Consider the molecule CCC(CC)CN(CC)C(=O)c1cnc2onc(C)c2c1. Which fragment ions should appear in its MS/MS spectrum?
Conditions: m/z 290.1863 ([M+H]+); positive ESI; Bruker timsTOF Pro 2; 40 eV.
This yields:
78.0338(0.05),105.0449(0.06),106.0293(0.10),107.0604(0.05),108.0450(0.06),120.0085(0.05),133.0403(0.38),134.0242(0.15),135.0557(0.15),136.0395(0.08),151.0505(0.10),160.0510(0.06),161.0354(1.00),163.0506(0.23),178.0618(0.04),206.0930(0.21)
